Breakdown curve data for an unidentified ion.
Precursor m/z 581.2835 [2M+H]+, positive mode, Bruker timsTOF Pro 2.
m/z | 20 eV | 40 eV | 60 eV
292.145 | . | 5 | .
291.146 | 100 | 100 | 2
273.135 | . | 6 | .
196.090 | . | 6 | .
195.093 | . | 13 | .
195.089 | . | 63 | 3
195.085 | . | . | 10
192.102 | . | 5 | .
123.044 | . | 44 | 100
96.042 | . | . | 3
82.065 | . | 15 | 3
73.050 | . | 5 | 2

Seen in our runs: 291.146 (C14H19N4O3+) tops the low-energy scan, 123.044 (C7H7O2+) tops the high-energy scan.
FORMULA	C14H18N4O3
SMILES	Cc1cc(C)c(C(=O)N2CCC(O)(Cn3ccnn3)C2)o1
